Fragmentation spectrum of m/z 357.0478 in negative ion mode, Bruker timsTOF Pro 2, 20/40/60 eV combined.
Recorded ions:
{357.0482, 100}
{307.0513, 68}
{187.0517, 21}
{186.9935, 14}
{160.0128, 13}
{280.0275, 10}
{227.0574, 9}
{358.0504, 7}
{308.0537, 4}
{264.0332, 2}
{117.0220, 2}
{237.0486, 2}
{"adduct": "[M-H]-", "formula": "C13H12F2N4O4S", "smiles": "c1(S(C)(=O)=O)nnc(NC(=O)c2ccc(OC3CC3(F)F)cc2)[nH]1"}
